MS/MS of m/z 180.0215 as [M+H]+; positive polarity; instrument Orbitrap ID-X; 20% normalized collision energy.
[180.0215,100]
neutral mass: 179.0138
formula: C9H6ClNO
